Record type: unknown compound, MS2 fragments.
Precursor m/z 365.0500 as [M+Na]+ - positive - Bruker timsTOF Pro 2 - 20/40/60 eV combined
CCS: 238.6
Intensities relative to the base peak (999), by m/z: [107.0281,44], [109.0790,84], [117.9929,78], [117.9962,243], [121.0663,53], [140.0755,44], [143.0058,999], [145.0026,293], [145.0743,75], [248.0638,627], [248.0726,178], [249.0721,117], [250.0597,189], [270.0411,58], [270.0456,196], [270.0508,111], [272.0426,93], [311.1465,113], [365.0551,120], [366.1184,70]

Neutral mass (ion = [M+Na]+): 365.0500 - 22.9892 = 342.0608 Da.
Elemental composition C15H16ClFN2O2S (+0.8 ppm, RDBE 8), picked from 121 formulas within 10 ppm.
Formulas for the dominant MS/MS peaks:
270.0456 C14H11ClFNNa+, loss of CH5NO2S
248.0638 C14H12ClFN+, loss of CH4NNaO2S
143.0058 C7H5ClF+, loss of C8H11N2NaO2S
117.9929 CH5NNaO2S+, loss of C14H11ClFN
The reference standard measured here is N-[(4-{[(4-chloro-3-fluorophenyl)methyl]amino}phenyl)methyl]methanesulfonamide, C15H16ClFN2O2S, CS(=O)(=O)NCc1ccc(NCc2ccc(Cl)c(F)c2)cc1.
